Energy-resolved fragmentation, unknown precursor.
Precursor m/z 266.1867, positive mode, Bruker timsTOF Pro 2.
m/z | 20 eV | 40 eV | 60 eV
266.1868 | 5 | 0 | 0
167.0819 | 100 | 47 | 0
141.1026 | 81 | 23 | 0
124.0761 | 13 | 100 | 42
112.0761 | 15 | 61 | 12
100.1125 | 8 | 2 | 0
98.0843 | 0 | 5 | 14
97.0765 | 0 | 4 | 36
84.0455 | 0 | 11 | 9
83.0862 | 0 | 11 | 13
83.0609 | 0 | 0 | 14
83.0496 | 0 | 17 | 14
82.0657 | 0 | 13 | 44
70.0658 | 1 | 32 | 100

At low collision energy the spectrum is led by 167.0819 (C8H11N2O2+); at high energy, 70.0658 (C4H8N+) takes over.
- Ion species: [M+H]+
- Major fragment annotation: 167.0819 C8H11N2O2+, 141.1026 C7H13N2O+, 124.0761 C7H10NO+, 112.0761 C6H10NO+, 98.0843 C5H10N2+, 97.0765 C5H9N2+, 84.0455 C4H6NO+, 83.0862 C6H11+
- Proposed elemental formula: C14H23N3O2
- What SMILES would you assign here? Cc1nc(CCNC(=O)NC2CCCCC2)c(C)o1
